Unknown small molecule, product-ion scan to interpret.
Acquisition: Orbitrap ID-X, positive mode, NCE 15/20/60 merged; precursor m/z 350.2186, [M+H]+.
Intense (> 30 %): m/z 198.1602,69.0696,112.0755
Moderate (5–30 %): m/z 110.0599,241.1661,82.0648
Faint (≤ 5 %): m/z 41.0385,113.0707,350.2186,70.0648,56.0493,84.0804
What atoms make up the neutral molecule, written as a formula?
C17H27N5O3
Write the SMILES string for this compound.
CCc1ncc(CNC(=O)N2CCN(C(=O)N3CCCCC3)CC2)o1
